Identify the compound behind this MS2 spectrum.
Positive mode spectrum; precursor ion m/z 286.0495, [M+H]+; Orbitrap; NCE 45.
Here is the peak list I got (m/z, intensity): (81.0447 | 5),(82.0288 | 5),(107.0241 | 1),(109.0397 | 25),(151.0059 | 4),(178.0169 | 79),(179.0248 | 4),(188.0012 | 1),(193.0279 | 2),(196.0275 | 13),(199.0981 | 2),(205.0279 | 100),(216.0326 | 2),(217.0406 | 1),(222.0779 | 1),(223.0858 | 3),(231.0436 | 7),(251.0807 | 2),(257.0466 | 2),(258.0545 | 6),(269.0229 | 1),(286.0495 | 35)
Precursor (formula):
C13H9ClN5O+
What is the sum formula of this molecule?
C13H8ClN5O
Propose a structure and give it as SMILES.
Nc1nc2ccc(Cl)cc2c2nc(-c3ccco3)nn12
